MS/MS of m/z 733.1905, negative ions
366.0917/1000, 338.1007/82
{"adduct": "[2M-H]-", "formula": "C19H17N3O3S", "fragments": "366.0917 C19H16N3O3S-", "instrument": "Bruker timsTOF Pro 2", "collision_energy": "stepped 20/40/60 eV", "ccs": "258.2"}
